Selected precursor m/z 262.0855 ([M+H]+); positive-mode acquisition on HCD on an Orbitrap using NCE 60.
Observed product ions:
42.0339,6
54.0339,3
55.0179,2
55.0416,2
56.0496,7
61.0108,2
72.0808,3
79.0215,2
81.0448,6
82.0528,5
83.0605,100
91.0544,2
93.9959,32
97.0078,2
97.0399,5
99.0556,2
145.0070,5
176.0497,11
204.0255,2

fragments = 176.0497 C5H10N3O2S+; 93.9959 CH4NO2S+; 83.0605 C4H7N2+; 81.0448 C4H5N2+; 56.0496 C3H6N+
formula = C9H15N3O4S
rdbe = 4
groups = carboxylic acid; sulfonamide; pyrazole
smiles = CN(C(C)(C)C(=O)O)S(=O)(=O)c1ccnn1C
